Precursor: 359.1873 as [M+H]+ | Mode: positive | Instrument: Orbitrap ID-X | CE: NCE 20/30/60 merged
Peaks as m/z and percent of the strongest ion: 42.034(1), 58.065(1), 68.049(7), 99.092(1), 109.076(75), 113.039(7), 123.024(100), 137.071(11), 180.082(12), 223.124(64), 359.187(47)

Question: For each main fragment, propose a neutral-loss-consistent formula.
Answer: 223.124 C12H16FN2O+; 123.024 C7H4FO+; 109.076 C6H9N2+
Question: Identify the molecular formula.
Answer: C19H23FN4O2
Question: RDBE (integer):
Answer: 10
Question: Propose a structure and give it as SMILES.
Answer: C(C(=O)N1CCCN(C(=O)c2ccc(F)cc2)CC1)c1c(C)n[nH]c1C
